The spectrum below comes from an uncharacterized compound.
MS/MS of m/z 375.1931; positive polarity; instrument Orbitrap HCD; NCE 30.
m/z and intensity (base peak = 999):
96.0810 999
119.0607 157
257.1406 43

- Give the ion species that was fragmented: [M+H]+
- Anyone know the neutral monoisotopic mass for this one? 374.1855
- Give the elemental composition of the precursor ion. C21H23N6O+
- Interpreted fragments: 257.1406 C14H17N4O+, 119.0607 C7H7N2+, 96.0810 C6H10N+
- Write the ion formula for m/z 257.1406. C14H17N4O+
- The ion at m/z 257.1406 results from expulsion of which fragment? C7H6N2
- Top-ranked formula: C21H22N6O
- Index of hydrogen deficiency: 14
- What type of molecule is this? N-phenylureas
- List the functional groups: tertiary amine; nitrile; urea; benzene ring; piperidine; imidazole
- Proposed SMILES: CN1CCC(NC(=O)Nc2ccc(C#N)cc2)CC1c1nc2ccccc2[nH]1
- What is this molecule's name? Glasdegib
